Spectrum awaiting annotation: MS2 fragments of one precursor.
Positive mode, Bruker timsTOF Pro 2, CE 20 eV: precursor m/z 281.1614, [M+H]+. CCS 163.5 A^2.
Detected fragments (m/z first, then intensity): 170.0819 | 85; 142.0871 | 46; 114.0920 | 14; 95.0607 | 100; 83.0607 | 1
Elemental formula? C13H20N4O3. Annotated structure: Cn1cc(CNC(=O)CN2CCCCC(O)C2=O)cn1. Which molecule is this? 2-(3-hydroxy-2-oxoazepan-1-yl)-N-[(1-methyl-1H-pyrazol-4-yl)methyl]acetamide.
